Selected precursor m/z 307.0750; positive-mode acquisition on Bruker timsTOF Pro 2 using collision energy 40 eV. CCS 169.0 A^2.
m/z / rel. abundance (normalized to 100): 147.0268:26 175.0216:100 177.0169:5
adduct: [M+H]+
formula: C14H14N2O4S
precursor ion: C14H15N2O4S+
smiles: Cc1c(C(=O)NC(CC(N)=O)C(=O)O)sc2ccccc12
